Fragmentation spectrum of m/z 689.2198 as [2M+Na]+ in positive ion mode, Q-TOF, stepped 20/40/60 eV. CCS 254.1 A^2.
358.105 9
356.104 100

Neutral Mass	333.1147
Formula	C16H19N3O3S
Fragments	356.104 C16H19N3NaO3S+
